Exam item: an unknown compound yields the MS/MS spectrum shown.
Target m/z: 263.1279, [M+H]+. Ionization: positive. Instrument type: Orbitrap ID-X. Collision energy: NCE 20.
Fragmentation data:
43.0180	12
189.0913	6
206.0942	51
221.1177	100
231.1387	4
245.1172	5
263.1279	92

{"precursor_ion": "C15H19O4+", "fragments": "245.1172 C15H17O3+, 221.1177 C13H17O3+, 206.0942 C12H14O3+, 189.0913 C12H13O2+, 43.0180 C2H3O+", "neutral_losses": "H2O (water) to 245.1172", "formula": "C15H18O4", "name": "1-Dehydroperuvinine", "smiles": "C=C1C(=O)OC2CC(C)C3=CC(=O)C(O)C3(C)CC12"}
